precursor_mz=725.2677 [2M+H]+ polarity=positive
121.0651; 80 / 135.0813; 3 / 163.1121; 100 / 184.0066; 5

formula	C18H22N2O4S
groups	amide; sulfonamide; benzene ring
smiles	O=C(NCc1ccc(OCCC)cc1C)c1ccc(S(N)(=O)=O)cc1
instrument	Bruker timsTOF Pro 2
collision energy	60 eV
ccs	265.0
